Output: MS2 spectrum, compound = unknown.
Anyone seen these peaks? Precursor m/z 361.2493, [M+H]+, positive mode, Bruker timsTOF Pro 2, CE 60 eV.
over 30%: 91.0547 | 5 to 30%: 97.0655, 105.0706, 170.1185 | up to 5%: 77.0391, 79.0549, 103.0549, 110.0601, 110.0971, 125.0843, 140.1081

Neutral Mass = 360.2413
Precursor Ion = C21H33N2O3+
Fragments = 170.1185 C9H16NO2+, 105.0706 C8H9+, 91.0547 C7H7+
Diagnostic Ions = 91.0547 = benzyl/tropylium, 77.0391 = phenyl
Formula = C21H32N2O3
Rdbe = 7
Groups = amide; tertiary amine; benzene ring; morpholine
Smiles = C1COC2(CCOCC2)CN1CC(=O)NC(CC(C)C)c1ccccc1
